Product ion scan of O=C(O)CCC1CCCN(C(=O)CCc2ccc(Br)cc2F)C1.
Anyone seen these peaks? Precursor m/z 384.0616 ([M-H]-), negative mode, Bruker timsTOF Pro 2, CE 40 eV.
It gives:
[78.9194, 229]
[156.1035, 1000]
[172.9409, 28]
[174.9396, 40]
Collision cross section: 181.9
